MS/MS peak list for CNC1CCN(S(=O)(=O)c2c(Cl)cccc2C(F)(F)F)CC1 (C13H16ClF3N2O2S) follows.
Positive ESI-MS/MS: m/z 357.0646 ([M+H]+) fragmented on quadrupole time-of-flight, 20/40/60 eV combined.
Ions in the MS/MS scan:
82.0658: 5% [C5H8N+]
83.0733: 4% [C5H9N+]
134.0409: 4%
144.0186: 2% [C7H3F3+]
147.9890: 3%
151.9905: 3%
169.0095: 10%
175.9839: 16%
178.9876: 47% [C7H3ClF3+]
199.9574: 4% [C7H3ClNO2S+]
242.9496: 29% [C7H3ClF3O2S+]
251.9698: 30% [C8H5ClF2NO2S+]
271.9758: 8% [C8H6ClF3NO2S+]
306.0168: 17% [C12H11ClF2NO2S+]
326.0231: 20% [C12H12ClF3NO2S+]
357.0653: 100% [C13H17ClF3N2O2S+]
